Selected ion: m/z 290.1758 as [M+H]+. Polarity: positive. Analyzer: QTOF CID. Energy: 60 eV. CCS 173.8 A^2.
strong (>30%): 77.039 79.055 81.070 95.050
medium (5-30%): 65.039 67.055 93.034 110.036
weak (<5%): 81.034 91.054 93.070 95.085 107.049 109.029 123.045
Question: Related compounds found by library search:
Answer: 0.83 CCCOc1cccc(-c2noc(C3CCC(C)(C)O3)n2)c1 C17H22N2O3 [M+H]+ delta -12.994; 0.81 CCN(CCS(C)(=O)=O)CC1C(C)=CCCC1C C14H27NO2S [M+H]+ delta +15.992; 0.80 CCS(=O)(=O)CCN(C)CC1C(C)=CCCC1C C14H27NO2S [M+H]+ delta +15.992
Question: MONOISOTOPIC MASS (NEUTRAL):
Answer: 289.1678
Question: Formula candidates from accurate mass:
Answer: C17H23NO3 (+2.5 ppm), C15H25F2NS (+3.3 ppm), C12H24ClN5O (+5.5 ppm), C11H24N5O2P (+6.1 ppm); 11 CHNOPSFCl formulas within 10 ppm
Question: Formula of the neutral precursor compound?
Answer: C17H23NO3
Question: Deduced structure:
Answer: CC(NC(=O)COc1ccccc1O)C1CC2CCC1C2
Question: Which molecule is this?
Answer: N-(1-{bicyclo[2.2.1]heptan-2-yl}ethyl)-2-(2-hydroxyphenoxy)acetamide
